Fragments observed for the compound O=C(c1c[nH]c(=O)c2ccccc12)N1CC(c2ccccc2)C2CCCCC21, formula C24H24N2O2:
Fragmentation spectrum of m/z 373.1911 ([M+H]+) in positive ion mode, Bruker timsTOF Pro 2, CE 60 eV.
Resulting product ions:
strong [>30%]: 172.040 [C10H6NO2+], 144.045 [C9H6NO+], 89.039 [C7H5+] | medium [5-30%]: 91.055 [C7H7+], 117.071 [C9H9+], 117.034, 116.050 [C8H6N+], 115.055 [C9H7+] | weak [<5%]: 128.063 [C10H8+], 129.070 [C10H9+], 128.050 [C9H6N+], 79.055 [C6H7+], 143.086 [C11H11+], 81.070 [C6H9+], 103.055 [C8H7+], 120.082 [C8H10N+]
Ion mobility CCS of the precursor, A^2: 195.3
